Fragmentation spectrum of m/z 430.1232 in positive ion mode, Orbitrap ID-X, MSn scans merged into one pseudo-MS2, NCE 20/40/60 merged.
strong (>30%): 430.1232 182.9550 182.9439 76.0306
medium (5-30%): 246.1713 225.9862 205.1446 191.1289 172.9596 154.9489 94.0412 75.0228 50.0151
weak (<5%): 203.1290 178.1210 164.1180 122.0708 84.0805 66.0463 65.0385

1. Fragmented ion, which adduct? [M+H]+
2. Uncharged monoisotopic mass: 429.1164
3. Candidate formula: C20H24BrN5O
4. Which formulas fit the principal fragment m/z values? 182.9439 C7H4BrO+, 154.9489 C6H4Br+, 76.0306 C6H4+, 75.0228 C6H3+, 50.0151 C4H2+
5. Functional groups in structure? amide, benzene ring, piperidine, piperazine, aryl bromide
6. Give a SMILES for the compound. O=C(c1ccccc1Br)N1CCN(c2ccc(N3CCCCC3)nn2)CC1
